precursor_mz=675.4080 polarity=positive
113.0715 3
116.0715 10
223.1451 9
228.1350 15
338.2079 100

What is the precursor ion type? [2M+H]+. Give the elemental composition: C17H27N3O4. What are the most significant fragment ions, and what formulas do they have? 338.2079 C17H28N3O4+; 228.1350 C10H18N3O3+; 116.0715 C5H10NO2+. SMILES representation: O=C(O)C1CCN(C(=O)NC2CCN(C(=O)C3CCCCC3)C2)C1. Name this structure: 1-[(1-cyclohexanecarbonylpyrrolidin-3-yl)carbamoyl]pyrrolidine-3-carboxylic acid. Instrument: Bruker timsTOF Pro 2. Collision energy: 20/40/60 eV combined. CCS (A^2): 251.4.
